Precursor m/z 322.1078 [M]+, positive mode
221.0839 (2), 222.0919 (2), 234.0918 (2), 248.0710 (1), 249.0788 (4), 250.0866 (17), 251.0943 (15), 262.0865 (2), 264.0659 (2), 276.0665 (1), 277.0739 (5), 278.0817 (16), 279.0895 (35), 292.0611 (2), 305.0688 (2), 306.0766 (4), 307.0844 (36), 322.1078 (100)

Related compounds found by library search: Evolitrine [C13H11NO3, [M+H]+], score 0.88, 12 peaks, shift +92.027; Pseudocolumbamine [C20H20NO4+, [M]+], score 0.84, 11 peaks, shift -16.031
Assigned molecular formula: C19H16NO4+
Classification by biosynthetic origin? Alkaloids; Tyrosine alkaloids
Report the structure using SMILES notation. COc1cc2c(cc1O)CC[n+]1cc3c4c(ccc3cc1-2)OCO4
Record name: Groenlandicine
Organism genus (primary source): Coptis
Instrument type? Orbitrap ID-X
Which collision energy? NCE 20/60 merged
